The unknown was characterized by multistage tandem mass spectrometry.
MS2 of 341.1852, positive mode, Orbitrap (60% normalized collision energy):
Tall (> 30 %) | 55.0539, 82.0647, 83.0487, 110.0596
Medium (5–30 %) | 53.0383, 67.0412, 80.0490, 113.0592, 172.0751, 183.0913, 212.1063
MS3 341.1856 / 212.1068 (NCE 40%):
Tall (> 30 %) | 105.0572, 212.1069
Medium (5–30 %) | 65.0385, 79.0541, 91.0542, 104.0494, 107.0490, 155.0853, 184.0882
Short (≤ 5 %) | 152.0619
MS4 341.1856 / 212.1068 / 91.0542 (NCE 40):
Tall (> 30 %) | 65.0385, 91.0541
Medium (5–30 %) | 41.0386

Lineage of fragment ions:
C20H25N2O3+, minus C6H11NO2 gives C14H14NO+, minus C7H7NO gives C7H7+
What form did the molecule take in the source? [M+H]+
Molecular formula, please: C20H24N2O3
Resolved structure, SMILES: O=C(Nc1ccc(Oc2ccc(C)cc2)cc1)C1(COC)CCNC1
